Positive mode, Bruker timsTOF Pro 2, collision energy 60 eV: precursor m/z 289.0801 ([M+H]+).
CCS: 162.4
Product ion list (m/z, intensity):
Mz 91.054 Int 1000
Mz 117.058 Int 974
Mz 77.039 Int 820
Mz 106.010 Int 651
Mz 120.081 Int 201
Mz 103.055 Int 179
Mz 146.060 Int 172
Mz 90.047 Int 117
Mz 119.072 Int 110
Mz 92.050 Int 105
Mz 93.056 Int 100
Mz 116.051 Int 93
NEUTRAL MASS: 288.0722
FORMULA: C12H11F3N2O3
FRAGMENTS: 120.081 C8H10N+; 117.058 C8H7N+; 106.010 C3H2F2NO+; 103.055 C8H7+; 77.039 C6H5+
SMILES: O=C(NCC(F)(F)F)c1ccc(N2CCOC2=O)cc1
